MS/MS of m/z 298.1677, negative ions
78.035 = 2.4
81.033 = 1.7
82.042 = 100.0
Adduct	[M-H]-
Formula	C16H21N5O
Smiles	O=C(NCc1ccncc1)Nc1ccnn1C1CCCCC1
Name	3-(1-cyclohexyl-1H-pyrazol-5-yl)-1-[(pyridin-4-yl)methyl]urea
Instrument	Bruker timsTOF Pro 2
Collision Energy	60 eV
Ccs	186.7
